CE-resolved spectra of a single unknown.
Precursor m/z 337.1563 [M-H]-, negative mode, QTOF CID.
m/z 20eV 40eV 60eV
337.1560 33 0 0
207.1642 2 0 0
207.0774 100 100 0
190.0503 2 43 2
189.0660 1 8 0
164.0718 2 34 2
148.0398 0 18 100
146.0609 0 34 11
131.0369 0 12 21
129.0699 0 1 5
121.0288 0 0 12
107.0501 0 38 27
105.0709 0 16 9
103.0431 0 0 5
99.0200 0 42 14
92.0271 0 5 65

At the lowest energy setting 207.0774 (C10H11N2O3-) is the base peak; at the highest, 148.0398 (C8H6NO2-) is.
- Write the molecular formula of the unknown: C20H22N2O3
- Suggested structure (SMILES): COc1cccc(C(=O)NCC(=O)NC2(C)Cc3ccccc3C2)c1
